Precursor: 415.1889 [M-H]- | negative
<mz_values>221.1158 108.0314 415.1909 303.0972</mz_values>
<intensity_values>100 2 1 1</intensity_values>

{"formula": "C23H24N6O2", "fragments": "221.1158 C9H13N6O-", "groups": "amide; benzene ring", "smiles": "CC(C)CC(NC(=O)Cc1ccc(-c2ccccc2)cc1)c1nc(-c2ncn[nH]2)no1", "instrument": "Orbitrap ID-X", "collision_energy": "NCE 15%"}
